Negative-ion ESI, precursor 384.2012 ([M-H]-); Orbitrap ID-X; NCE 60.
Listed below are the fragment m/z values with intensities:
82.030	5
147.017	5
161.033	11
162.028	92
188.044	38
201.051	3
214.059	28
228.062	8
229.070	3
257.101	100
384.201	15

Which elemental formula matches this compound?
C18H26F3N5O
Structure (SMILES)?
C(C(=O)N1CCCCCC1)N1CCC(Nc2cc(C(F)(F)F)ncn2)CC1
